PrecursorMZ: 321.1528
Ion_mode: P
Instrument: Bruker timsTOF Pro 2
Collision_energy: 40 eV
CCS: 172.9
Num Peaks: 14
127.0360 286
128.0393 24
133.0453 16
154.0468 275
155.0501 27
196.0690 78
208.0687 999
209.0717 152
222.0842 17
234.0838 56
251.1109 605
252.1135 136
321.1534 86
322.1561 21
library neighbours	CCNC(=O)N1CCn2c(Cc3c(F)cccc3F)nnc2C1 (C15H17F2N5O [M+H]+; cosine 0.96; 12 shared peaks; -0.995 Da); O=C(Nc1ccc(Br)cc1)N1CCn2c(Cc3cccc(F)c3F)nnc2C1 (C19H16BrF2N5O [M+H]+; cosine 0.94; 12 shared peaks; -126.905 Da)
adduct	[M+H]+
candidate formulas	C8H20ClF3N8 (+1.2 ppm), C16H18F2N4O (+2.0 ppm), C18H24O3S (+2.8 ppm), C8H22F2N6O3S (+4.1 ppm), C9H21N8O3P (-5.9 ppm); 36 CHNOPSFCl formulas within 10 ppm
formula	C16H18F2N4O
fragments	251.1109 C12H13F2N4+; 208.0687 C10H8F2N3+; 127.0360 C7H5F2+
smiles	CC(C)C(=O)N1CCn2c(Cc3c(F)cccc3F)nnc2C1
